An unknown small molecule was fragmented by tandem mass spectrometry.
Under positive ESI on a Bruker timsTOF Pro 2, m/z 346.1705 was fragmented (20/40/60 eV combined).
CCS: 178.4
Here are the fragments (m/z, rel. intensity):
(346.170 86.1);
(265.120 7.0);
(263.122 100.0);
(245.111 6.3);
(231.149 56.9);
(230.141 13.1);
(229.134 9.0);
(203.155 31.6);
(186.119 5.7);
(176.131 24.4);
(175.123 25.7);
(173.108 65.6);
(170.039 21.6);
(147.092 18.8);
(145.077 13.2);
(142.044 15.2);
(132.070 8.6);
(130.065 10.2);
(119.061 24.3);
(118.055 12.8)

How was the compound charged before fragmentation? [M+H]+
What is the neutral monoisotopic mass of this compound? 345.1623
Which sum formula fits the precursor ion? C17H24N5OS+
Which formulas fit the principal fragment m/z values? 263.122 C14H19N2OS+; 231.149 C14H19N2O+; 203.155 C13H19N2+; 175.123 C11H15N2+; 173.108 C11H13N2+
Write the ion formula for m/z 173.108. C11H13N2+
Precursor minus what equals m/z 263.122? C3H5N3
Which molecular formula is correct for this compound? C17H23N5OS
What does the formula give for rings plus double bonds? 9
Substructures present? amide, aniline nitrogen, thioether, benzene ring, piperidine
Connectivity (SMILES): CC(Sc1nncn1C)C(=O)Nc1ccccc1N1CCCCC1
